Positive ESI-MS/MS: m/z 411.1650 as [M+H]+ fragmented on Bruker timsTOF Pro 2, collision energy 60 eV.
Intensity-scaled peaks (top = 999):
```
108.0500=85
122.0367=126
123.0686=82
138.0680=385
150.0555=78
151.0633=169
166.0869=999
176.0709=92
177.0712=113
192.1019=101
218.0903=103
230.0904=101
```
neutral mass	410.1566
precursor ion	C19H22F3N4O3+
fragments	230.0904 C10H11F3N3+, 218.0903 C9H11F3N3+, 192.1019 C11H14NO2+
formula	C19H21F3N4O3
rdbe	10
groups	lactam; methoxy; aniline nitrogen; benzene ring; pyrimidine; trifluoromethyl
smiles	COc1cc(OC)cc(N2CCC(N(C)c3nc(C)cc(C(F)(F)F)n3)C2=O)c1
